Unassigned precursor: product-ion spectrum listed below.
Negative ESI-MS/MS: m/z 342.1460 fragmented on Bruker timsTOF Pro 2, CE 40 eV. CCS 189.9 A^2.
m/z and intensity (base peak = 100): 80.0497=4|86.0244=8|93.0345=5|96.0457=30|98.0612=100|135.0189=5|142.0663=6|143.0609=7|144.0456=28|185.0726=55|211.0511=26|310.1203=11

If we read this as [M-H]-, the neutral should be 342.1460 + 1.0073 = 343.1533 Da.
Candidate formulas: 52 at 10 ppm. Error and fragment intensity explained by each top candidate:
C18H21N3O4 +0.2 ppm, 100%
C11H21N9O2S -1.8 ppm, 100%
C11H18FN9O3 +4.7 ppm, 100%
Candidate C18H21N3O4 preferred (+0.2 ppm, RDBE 10); candidates such as C11H21N9O2S achieve the same coverage only with more heteroatom kinds.
Going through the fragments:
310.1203 C17H16N3O3-, loss of methanol (CH4O)
211.0511 C12H7N2O2-, loss of C6H13NO2
185.0726 C11H9N2O-, loss of C7H11NO3
142.0663 C10H8N-, loss of C8H12N2O4
98.0612 C5H8NO-, loss of C13H12N2O3
96.0457 C5H6NO-, loss of C13H14N2O3
86.0244 C3H4NO2-, loss of C15H16N2O2
Match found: C18H21N3O4 / c1ccccc1Oc1cc(NC(=O)N2CCOCC2COC)ccn1
